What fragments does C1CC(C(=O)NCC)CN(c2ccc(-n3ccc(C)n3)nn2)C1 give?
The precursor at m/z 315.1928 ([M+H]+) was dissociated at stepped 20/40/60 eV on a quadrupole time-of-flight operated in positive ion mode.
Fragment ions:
94.066 3
177.078 18
188.092 5
200.094 4
202.110 2
212.094 2
214.111 8
242.141 17
252.125 4
270.137 100
297.183 2
315.194 54
Collision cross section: 179.1
